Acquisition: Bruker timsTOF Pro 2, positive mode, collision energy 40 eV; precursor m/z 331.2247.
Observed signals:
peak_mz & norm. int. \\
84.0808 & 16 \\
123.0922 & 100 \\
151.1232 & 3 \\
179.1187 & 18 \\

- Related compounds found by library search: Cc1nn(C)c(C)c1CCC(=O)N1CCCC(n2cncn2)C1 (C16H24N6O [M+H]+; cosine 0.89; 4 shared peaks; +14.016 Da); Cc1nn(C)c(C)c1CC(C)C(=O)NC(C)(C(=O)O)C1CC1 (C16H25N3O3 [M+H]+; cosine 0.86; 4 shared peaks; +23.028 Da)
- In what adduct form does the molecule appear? [M+H]+
- Possible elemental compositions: C17H26N6O (+1.9 ppm), C15H31N4O2P (-3.1 ppm), C16H30N2O5 (+5.9 ppm), C19H35ClS (+7.9 ppm); 17 CHNOPSFCl formulas within 10 ppm
- Write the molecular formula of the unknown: C17H26N6O
- Key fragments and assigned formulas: 179.1187 C10H15N2O+, 151.1232 C9H15N2+, 123.0922 C7H11N2+, 84.0808 C5H10N+
- Loss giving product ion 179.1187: C7H12N4
- What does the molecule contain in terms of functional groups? amide; piperidine; pyrazole
- SMILES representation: Cc1nn(C)c(C)c1CC(C)C(=O)N1CCCC(n2cncn2)C1
- Record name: 2-methyl-1-[3-(1H-1,2,4-triazol-1-yl)piperidin-1-yl]-3-(1,3,5-trimethyl-1H-pyrazol-4-yl)propan-1-one
